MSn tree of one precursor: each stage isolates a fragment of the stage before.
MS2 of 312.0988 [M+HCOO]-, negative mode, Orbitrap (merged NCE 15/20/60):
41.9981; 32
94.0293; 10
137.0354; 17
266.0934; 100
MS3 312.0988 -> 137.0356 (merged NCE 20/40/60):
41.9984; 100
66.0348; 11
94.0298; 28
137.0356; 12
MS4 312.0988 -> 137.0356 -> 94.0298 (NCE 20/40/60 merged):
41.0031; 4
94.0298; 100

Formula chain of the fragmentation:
C16H14N3O4- -(C10H9NO2)-> C6H5N2O2- -(CHNO)-> C5H4NO-
{"formula": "C15H13N3O2", "smiles": "O=C(NCc1cc2ccccc2[nH]1)c1cc[nH]c(=O)c1"}
